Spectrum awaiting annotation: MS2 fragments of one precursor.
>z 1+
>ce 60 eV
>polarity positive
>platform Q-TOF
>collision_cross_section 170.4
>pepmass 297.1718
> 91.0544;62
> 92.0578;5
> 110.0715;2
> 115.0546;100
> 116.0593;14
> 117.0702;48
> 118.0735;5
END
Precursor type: [M+H]+. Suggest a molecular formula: C17H20N4O. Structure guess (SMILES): CN(Cc1nnc2n1CCC2)C(=O)C1(c2ccccc2)CC1.
